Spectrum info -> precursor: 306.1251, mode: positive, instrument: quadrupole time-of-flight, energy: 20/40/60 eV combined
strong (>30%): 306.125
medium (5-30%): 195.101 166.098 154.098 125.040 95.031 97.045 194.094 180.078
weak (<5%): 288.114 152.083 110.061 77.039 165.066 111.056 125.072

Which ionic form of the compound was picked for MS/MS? [M+H]+. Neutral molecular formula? C15H16FN3O3. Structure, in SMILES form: Cc1noc(C2CCN(C(=O)COc3ccccc3F)C2)n1.
